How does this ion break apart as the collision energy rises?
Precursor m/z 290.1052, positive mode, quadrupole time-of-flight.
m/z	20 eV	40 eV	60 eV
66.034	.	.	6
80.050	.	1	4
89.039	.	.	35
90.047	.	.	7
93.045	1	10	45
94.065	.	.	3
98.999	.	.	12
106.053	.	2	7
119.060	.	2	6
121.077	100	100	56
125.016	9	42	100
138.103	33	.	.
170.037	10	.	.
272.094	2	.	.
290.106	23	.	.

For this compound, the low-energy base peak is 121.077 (C7H9N2+) and the high-energy base peak is 125.016 (C7H6Cl+).
adduct	[M+H]+
fragments	138.103 C7H12N3+; 125.016 C7H6Cl+; 121.077 C7H9N2+; 93.045 C5H5N2+; 89.039 C7H5+
formula	C15H16ClN3O
smiles	n1ccnc(C)c1C(C)NC(=O)Cc1ccc(Cl)cc1
